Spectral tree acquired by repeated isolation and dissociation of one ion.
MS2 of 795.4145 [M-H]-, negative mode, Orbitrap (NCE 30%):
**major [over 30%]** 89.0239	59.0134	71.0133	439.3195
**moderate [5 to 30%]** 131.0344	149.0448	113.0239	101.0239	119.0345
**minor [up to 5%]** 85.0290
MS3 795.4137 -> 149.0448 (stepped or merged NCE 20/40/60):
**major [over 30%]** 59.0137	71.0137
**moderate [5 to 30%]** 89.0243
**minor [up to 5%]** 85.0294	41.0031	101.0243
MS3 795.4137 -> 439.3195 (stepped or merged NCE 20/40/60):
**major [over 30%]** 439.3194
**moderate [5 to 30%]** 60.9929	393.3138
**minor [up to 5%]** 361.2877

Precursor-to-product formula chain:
C41H63O15- -(C36H54O10)-> C5H9O5-
C41H63O15- -(C12H20O12)-> C29H43O3-
Q: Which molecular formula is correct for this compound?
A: C41H64O15
Q: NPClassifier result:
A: Terpenoids; Triterpenoids; Oleanane triterpenoids
Q: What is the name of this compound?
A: Dianchinenoside B
Q: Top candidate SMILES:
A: CC12CCC3C(C)(CCC(OC4OCC(O)C(O)C4O)C3(C)C(=O)O)C1CC=C1C3CC(C)(C)CCC3(C(=O)OC3OC(CO)C(O)C(O)C3O)C(O)CC12C
Q: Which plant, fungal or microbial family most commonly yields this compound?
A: Caryophyllaceae
